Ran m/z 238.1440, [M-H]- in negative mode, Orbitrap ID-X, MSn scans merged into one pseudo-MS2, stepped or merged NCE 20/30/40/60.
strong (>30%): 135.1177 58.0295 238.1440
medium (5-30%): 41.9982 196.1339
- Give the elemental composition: C13H21NO3
- Exam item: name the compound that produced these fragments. (5E,7E)-3-acetamidoundeca-5,7-dienoic acid
- SMILES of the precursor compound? CCCC=CC=CCC(CC(=O)O)NC(C)=O
